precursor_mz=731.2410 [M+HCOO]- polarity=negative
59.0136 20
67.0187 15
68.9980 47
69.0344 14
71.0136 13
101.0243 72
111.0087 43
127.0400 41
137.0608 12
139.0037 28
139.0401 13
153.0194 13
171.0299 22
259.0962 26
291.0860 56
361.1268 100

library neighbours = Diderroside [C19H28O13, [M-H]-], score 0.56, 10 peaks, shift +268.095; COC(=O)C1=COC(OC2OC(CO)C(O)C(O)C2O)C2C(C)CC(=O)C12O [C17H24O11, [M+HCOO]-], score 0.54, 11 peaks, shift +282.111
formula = C31H42O17
fragments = 291.0860 C15H15O6-, 101.0243 C4H5O3-, 68.9980 C3HO2-
rdbe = 11
np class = Terpenoids / Monoterpenoids / Secoiridoid monoterpenoids
smiles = CC=C1C(OC2OC(COC3OC(CO)C(O)C(O)C3O)C(O)C(O)C2O)OC=C(C(=O)OC)C1CC(=O)OCCc1ccc(O)cc1
name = Excelside b
reported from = Fraxinus excelsior, Fraxinus angustifolia
instrument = Orbitrap ID-X, MSn scans merged into one pseudo-MS2
collision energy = stepped or merged NCE 15/20/40/60
